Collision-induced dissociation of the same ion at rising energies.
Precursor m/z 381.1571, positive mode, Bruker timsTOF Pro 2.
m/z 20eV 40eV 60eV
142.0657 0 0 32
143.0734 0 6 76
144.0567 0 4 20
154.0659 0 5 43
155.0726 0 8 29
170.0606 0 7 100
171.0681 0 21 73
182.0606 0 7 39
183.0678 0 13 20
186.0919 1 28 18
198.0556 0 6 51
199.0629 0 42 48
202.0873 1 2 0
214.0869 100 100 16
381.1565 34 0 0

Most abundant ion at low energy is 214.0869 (C13H12NO2+); at high energy it is 170.0606 (C11H8NO+).
{"adduct": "[M+H]+", "fragments": "214.0869 C13H12NO2+, 198.0556 C12H8NO2+, 186.0919 C12H12NO+, 182.0606 C12H8NO+, 170.0606 C11H8NO+, 155.0726 C11H9N+, 154.0659 C11H8N+, 144.0567 C8H6N3+", "formula": "C20H20N4O4", "smiles": "COc1cccc(Oc2ncccc2CNC(=O)c2c(C)c(C)n[nH]c2=O)c1"}
